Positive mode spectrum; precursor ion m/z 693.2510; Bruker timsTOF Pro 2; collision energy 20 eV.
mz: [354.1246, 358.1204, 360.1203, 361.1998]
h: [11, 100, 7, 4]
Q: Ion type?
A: [2M+Na]+
Q: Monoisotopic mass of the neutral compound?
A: 335.1304
Q: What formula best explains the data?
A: C16H21N3O3S
